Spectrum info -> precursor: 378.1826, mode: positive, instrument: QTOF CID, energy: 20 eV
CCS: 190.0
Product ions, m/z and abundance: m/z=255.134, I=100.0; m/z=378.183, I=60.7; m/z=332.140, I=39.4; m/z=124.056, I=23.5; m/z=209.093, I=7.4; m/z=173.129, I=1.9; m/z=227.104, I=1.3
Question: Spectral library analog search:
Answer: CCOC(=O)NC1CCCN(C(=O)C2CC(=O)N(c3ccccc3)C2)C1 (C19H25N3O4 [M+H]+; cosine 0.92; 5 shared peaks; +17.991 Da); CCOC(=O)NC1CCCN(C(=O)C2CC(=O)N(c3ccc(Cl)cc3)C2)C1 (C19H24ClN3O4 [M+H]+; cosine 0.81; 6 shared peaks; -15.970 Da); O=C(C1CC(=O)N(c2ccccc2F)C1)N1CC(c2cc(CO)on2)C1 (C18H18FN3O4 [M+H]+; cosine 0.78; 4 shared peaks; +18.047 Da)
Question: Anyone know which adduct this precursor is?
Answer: [M+H]+
Question: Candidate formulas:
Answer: C19H24FN3O4 (+0.6 ppm), C20H25F2N3S (+4.2 ppm), C17H24ClN7O (+5.9 ppm), C12H27N9OS2 (-7.1 ppm), C15H30ClF2NO5 (-7.2 ppm); 70 CHNOPSFCl formulas within 10 ppm
Question: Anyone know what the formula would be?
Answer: C19H24FN3O4
Question: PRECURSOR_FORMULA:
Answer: C19H25FN3O4+
Question: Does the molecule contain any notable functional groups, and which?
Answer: amide, lactam, carbamate, benzene ring, piperidine, aryl fluoride
Question: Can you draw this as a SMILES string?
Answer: CCOC(=O)NC1CCCN(C(=O)C2CC(=O)N(c3ccc(F)cc3)C2)C1
Question: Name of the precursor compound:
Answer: ethyl N-{1-[1-(4-fluorophenyl)-5-oxopyrrolidine-3-carbonyl]piperidin-3-yl}carbamate
